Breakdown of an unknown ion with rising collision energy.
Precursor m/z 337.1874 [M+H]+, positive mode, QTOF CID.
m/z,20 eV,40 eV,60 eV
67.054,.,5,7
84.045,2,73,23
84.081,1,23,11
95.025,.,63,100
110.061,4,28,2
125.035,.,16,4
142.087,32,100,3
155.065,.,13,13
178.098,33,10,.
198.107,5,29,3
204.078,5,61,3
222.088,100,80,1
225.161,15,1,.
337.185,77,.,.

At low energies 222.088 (C10H12N3O3+) dominates the spectrum; 95.025 (C4H3N2O+) does so at high energies.
fragments: 225.161 C12H21N2O2+, 222.088 C10H12N3O3+, 204.078 C10H10N3O2+, 178.098 C9H12N3O+, 142.087 C7H12NO2+, 125.035 C5H5N2O2+, 110.061 C6H8NO+, 95.025 C4H3N2O+
formula: C16H24N4O4
smiles: CC1CN(C(=O)N2CCC(n3ccc(C(=O)O)n3)CC2)CC(C)O1
